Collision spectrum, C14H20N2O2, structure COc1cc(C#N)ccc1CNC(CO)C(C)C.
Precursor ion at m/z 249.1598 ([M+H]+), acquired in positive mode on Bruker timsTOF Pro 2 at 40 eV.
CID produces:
116.050 100
89.039 25
146.061 16
118.066 4
144.056 3
91.055 2
